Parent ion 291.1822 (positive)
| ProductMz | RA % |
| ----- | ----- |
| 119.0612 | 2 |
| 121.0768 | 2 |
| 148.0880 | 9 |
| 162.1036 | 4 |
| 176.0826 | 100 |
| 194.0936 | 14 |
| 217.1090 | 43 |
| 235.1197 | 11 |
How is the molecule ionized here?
[M+H]+
Monoisotopic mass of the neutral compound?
290.1743
Formula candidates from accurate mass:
C12H23FN4O3 (-1.7 ppm), C15H22N4O2 (+2.2 ppm), C10H22F4N4O (+6.7 ppm); 11 CHNOPSFCl formulas within 10 ppm
Write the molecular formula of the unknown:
C15H22N4O2
Assign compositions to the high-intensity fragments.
235.1197 C11H15N4O2+, 217.1090 C11H13N4O+, 176.0826 C9H10N3O+, 162.1036 C9H12N3+, 148.0880 C8H10N3+
Structural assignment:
CN(C(=O)c1cc(N2CCNC(=O)C2)ccn1)C(C)(C)C
Which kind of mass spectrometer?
Bruker timsTOF Pro 2
Energy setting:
40 eV
Collision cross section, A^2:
175.6
